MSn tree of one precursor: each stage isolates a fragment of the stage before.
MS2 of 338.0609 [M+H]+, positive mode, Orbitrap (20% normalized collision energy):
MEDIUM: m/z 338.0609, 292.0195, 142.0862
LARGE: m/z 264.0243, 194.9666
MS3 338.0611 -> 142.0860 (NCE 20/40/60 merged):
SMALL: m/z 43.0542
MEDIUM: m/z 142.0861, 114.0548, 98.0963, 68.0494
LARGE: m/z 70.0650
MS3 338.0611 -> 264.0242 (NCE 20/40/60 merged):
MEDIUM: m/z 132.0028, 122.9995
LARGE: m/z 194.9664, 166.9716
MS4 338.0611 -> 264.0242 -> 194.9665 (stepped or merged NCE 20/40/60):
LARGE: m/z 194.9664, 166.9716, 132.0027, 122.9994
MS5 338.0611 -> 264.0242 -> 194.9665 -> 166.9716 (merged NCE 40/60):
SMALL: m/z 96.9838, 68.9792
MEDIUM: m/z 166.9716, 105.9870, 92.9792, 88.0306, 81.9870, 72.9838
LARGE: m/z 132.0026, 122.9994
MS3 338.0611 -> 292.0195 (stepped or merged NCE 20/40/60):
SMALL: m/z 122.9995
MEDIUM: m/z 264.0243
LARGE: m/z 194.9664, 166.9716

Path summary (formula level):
C16H17ClNO3S+ -(C9H5ClOS)-> C7H12NO2+
C16H17ClNO3S+ -(C3H6O2)-> C13H11ClNOS+ -(C4H7N)-> C9H4ClOS+ -(CO)-> C8H4ClS+
C16H17ClNO3S+ -(C2H6O)-> C14H11ClNO2S+
formula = C16H16ClNO3S
smiles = c1cccc2sc(C(=O)N3CCCC3C(=O)OCC)c(Cl)c12
name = ethyl 1-[(3-chloro-1-benzothien-2-yl)carbonyl]-2-pyrrolidinecarboxylate
